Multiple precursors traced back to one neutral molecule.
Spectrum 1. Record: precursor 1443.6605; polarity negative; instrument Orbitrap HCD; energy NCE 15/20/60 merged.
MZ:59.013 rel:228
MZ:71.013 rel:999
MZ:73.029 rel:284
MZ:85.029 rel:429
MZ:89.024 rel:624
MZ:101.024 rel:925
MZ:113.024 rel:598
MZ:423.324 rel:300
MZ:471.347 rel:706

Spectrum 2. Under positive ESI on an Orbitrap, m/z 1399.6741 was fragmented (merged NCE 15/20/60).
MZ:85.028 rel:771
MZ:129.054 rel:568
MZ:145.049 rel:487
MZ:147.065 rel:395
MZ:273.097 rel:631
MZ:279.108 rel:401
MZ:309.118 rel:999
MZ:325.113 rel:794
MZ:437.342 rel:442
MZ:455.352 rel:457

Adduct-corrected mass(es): 1398.6623 from 1443.6605 as [M+HCOO]-, 1398.6668 from 1399.6741 as [M+H]+.
Question: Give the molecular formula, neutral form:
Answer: C65H106O32
Question: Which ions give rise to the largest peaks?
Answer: from the [M+H]+ precursor, 325.113 C12H21O10+, 309.118 C12H21O9+, 145.049 C6H9O4+, 129.054 C6H9O3+, 85.028 C4H5O2+
Question: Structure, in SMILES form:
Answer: CC1OC(OC2C(OC3CCC4(C)C(CCC5(C)C4CC=C4C6CC(C)(C)CCC6(C(=O)OC6OC(COC7OC(CO)C(O)C(O)C7O)C(O)C(O)C6O)CCC45C)C3(C)CO)OCC(O)C2O)C(O)C(OC2OC(CO)C(OC3OC(CO)C(O)C(O)C3O)C(O)C2O)C1O
Question: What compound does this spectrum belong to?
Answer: Macranthoidin B
